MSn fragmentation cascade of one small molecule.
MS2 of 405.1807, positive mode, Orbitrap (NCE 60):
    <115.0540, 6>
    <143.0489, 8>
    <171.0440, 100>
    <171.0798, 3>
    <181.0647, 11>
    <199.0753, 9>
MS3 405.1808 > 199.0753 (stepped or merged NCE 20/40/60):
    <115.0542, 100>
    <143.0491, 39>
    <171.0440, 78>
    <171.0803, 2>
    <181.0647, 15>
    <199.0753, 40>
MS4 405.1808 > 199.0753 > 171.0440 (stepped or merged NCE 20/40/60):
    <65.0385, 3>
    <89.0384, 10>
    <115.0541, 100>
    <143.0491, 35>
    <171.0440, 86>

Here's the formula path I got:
C24H25N2O4+ -(C11H14N2O2)-> C13H11O2+ -(C2H4)-> C11H7O2+
Adduct: [M+H]+
Formula: C24H24N2O4
Smiles: CCOc1ccc2ccccc2c1C(=O)Nc1ccc(N2CCCC2=O)c(OC)c1
